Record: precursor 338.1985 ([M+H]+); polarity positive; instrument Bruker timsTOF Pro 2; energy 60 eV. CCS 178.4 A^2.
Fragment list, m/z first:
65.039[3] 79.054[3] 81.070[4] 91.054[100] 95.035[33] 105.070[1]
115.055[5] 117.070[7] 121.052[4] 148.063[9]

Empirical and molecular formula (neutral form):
C19H23N5O
Functional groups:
methoxy, aniline nitrogen, benzene ring, pyrimidine
Proposed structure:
COCc1cc(NCC2(c3ccccc3)CCCC2)n2ncnc2n1
